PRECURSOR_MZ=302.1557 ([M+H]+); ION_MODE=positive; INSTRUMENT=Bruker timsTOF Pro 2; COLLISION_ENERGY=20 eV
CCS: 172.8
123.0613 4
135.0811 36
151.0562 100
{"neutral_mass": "301.1478", "candidate_formulas": "C9H23N3O8 (-0.3 ppm), C18H20FNO2 (+2.0 ppm), C8H18F3N7O2 (+3.4 ppm), C10H19N7O4 (-4.7 ppm), C21H19NO (+5.8 ppm); 25 CHNOPSFCl formulas within 10 ppm", "formula": "C18H20FNO2", "smiles": "c1ccc(CO)cc1C(C)NC1CCOc2c(F)cccc21"}
